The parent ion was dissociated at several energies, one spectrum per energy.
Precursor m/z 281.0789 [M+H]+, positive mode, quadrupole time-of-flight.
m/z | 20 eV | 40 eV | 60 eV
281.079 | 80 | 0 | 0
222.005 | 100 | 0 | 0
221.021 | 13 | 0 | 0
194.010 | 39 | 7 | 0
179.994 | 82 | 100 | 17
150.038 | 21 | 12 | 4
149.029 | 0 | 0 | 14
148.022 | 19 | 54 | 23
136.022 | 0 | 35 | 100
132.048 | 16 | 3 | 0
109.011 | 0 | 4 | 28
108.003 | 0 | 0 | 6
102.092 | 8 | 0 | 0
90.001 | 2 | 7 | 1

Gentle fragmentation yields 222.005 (C10H8NOS2+) as the main ion, while stronger fragmentation makes 136.022 (C7H6NS+) the main ion.
1. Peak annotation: 222.005 C10H8NOS2+, 221.021 C10H9N2S2+, 194.010 C9H8NS2+, 179.994 C8H6NS2+, 150.038 C8H8NS+, 149.029 C8H7NS+, 148.022 C8H6NS+, 136.022 C7H6NS+
2. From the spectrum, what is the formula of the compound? C13H16N2OS2
3. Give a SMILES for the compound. CC(C)NC(=O)CSCc1nc2ccccc2s1
